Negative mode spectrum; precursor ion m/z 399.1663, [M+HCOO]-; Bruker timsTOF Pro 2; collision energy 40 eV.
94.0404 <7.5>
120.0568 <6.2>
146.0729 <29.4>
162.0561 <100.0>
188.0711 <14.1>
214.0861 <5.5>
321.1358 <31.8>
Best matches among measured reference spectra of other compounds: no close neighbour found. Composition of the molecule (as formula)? C19H22N4O3. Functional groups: amide, methoxy, benzene ring, pyrrolidine, pyrimidine. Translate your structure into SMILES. COC1CC(CNC(=O)c2ccc3c(c2)COC3)N(c2ccncn2)C1. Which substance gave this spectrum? N-{[(2R,4R)-4-methoxy-1-(pyrimidin-4-yl)pyrrolidin-2-yl]methyl}-1,3-dihydro-2-benzofuran-5-carboxamide.
